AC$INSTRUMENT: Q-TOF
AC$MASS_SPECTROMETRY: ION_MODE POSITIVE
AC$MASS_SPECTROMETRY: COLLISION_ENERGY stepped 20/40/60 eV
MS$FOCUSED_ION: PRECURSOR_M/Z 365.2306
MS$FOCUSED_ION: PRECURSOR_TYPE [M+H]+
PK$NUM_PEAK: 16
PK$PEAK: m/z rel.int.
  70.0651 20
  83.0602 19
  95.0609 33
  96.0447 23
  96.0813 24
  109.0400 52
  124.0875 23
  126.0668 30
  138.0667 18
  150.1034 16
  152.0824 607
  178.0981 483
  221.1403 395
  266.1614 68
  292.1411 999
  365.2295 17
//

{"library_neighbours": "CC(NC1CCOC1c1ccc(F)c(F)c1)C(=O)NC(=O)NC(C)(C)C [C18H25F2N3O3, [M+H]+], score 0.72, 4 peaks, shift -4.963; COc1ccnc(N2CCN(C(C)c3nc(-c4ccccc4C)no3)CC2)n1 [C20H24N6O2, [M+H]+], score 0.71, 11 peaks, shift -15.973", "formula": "C17H28N6O3", "fragments": "292.1411 C13H18N5O3+; 178.0981 C9H12N3O+; 152.0824 C7H10N3O+", "groups": "amide; imide; methoxy; tertiary amine; urea; piperazine; pyrimidine", "smiles": "COc1ccnc(N2CCN(C(C)C(=O)NC(=O)NC(C)(C)C)CC2)n1"}
